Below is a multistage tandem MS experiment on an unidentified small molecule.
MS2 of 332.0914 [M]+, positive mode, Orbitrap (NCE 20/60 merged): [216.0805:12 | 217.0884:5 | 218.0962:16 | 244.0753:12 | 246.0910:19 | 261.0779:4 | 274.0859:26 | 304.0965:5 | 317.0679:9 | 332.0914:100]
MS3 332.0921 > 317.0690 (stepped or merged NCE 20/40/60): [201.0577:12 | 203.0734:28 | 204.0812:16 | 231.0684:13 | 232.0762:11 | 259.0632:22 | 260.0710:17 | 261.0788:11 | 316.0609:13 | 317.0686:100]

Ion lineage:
C20H14NO4+ -(CH3)-> C19H11NO4+
{"formula": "C20H14NO4+", "np_class": "Alkaloids; Tyrosine alkaloids", "name": "Sanguinarine", "smiles": "C[n+]1cc2c3c(ccc2c2ccc4cc5c(cc4c21)OCO5)OCO3"}
